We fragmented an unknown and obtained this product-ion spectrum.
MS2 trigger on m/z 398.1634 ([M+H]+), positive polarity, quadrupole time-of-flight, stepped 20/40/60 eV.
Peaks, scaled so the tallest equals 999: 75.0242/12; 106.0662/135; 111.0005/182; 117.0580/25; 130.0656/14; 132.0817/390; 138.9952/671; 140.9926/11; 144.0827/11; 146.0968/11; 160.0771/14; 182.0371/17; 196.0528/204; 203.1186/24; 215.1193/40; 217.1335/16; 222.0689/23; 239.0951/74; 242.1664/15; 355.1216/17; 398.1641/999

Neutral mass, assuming [M+H]+: 398.1634 - 1.0073 = 397.1561 Da.
105 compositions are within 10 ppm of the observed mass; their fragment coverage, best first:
C17H21F2N5O4 -0.1 ppm, 99%
C11H22F2N9O3P +2.5 ppm, 99%
C22H24ClN3O2 +1.1 ppm, 96%
No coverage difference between C22H24ClN3O2 and C17H21F2N5O4 was observed; formula = C22H24ClN3O2 (+1.1 ppm, RDBE 12).
Assign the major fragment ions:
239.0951 C12H16ClN2O+, loss of C10H9NO
196.0528 C10H11ClNO+, loss of C12H14N2O
138.9952 C7H4ClO+, loss of C15H21N3O
132.0817 C9H10N+, loss of C13H15ClN2O2
111.0005 C6H4Cl+, loss of C16H21N3O2
106.0662 C7H8N+, loss of C15H17ClN2O2
The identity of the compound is O=C1Nc2ccccc2CCC1N1CCCN(C(=O)c2ccc(Cl)cc2)CC1, formula C22H24ClN3O2.
